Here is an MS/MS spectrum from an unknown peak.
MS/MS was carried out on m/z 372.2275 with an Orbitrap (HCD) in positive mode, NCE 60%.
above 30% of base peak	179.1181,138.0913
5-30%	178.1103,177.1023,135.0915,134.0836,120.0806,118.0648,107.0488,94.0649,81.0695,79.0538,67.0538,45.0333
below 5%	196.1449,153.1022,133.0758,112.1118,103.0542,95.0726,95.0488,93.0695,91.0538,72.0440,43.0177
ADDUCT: [M+H]+
NEUTRAL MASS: 371.2209
FRAGMENTS: 179.1181 C10H15N2O+; 138.0913 C8H12NO+; 120.0806 C8H10N+
FORMULA: C21H29N3O3
SMILES: Cc1nc2c(n1CCO)CCC(NC(=O)Cc1cccc(OC(C)C)c1)C2
